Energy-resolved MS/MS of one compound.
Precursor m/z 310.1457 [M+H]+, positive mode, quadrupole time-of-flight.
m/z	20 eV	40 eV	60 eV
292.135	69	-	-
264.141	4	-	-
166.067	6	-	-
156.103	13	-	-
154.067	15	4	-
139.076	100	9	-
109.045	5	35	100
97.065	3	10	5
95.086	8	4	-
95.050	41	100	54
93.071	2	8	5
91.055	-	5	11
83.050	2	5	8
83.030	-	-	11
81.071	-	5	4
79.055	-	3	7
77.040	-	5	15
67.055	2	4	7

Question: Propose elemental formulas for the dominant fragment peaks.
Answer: 292.135 C16H19FNO3+; 156.103 C8H14NO2+; 154.067 C8H9FNO+; 109.045 C7H6F+; 97.065 C6H9O+
Question: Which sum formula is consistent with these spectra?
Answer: C16H20FNO4
Question: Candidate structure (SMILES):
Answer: O=C(Cc1ccccc1F)NCC(C(=O)O)C1CCOCC1
Question: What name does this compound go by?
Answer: 3-[2-(2-fluorophenyl)acetamido]-2-(oxan-4-yl)propanoic acid
